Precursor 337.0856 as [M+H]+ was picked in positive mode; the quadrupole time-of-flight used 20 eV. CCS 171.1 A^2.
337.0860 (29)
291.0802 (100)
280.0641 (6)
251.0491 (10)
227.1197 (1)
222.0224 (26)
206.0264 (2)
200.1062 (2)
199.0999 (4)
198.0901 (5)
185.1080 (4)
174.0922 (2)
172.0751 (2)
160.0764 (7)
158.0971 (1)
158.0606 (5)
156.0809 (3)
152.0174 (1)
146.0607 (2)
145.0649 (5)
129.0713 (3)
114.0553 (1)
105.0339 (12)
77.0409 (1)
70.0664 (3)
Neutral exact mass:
336.0780
Candidate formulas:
C15H16N2O5S (+1.0 ppm), C13H18F2N2O2S2 (+1.6 ppm), C9H14F2N8S2 (+9.6 ppm); 102 CHNOPSFCl formulas within 10 ppm
Write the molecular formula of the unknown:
C15H16N2O5S
Top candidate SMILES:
C=CCN(CC(=O)O)S(=O)(=O)c1nc(C)oc1-c1ccccc1
